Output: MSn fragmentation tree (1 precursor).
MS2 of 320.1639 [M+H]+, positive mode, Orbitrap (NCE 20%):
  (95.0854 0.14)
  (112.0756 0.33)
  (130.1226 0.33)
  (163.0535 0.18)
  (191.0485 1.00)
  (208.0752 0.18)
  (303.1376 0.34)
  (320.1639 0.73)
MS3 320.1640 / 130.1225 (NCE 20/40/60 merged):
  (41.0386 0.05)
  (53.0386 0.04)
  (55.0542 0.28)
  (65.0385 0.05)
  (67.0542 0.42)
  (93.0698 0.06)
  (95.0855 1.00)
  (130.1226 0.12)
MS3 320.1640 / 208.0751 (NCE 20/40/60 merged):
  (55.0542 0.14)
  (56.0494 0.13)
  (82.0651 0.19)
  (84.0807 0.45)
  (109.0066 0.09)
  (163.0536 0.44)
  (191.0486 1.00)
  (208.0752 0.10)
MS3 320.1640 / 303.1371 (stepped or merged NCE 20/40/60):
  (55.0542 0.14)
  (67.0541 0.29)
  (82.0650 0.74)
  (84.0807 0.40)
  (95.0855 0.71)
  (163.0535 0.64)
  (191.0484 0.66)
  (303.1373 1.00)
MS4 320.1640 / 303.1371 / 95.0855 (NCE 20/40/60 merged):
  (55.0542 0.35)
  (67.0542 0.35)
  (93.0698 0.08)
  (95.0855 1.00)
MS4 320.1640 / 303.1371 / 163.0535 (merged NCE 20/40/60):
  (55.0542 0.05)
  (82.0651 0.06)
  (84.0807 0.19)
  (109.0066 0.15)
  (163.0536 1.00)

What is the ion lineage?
C13H26N3O4S+, minus C6H10N2O3S gives C7H16NO+
C13H26N3O4S+, minus C7H12O gives C6H14N3O3S+
C13H26N3O4S+, minus H3N gives C13H23N2O4S+, minus C6H12N2O4S gives C7H11+
C13H26N3O4S+, minus H3N gives C13H23N2O4S+, minus C8H12O2 gives C5H11N2O2S+
- Suggest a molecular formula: C13H25N3O4S
- Proposed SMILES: NS(=O)(=O)N1CCC(C(=O)NC2CCC(CO)CC2)CC1
